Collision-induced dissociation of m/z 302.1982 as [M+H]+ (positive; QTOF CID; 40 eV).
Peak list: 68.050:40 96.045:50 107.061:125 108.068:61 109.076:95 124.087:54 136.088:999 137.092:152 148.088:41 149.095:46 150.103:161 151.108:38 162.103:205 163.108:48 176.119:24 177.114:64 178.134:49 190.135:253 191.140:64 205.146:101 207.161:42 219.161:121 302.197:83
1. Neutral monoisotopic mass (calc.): 301.1903
2. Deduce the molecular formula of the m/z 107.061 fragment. C6H7N2+
3. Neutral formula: C16H23N5O
4. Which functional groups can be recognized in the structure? secondary amine; aniline nitrogen; piperidine; pyrimidine
5. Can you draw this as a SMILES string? Cc1cc(N2CCC(NCc3conc3C)CC2)nc(C)n1
